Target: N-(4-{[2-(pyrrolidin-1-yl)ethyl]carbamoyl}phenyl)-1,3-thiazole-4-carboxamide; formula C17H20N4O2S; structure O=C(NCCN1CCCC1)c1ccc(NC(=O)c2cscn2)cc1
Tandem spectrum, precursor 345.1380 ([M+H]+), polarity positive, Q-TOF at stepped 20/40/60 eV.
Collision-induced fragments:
{86.006, 10}, {98.097, 5}, {111.986, 34}, {120.045, 8}, {121.029, 33}, {146.024, 28},
{164.071, 5}, {189.066, 33}, {231.023, 39}, {274.065, 100}, {276.063, 7}, {345.139, 62}
Ion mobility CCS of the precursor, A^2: 190.9
